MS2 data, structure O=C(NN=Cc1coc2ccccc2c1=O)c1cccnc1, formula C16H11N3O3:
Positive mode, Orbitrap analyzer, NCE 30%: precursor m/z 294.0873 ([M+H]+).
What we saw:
106.029 100% / 78.034 8% / 96.044 3%
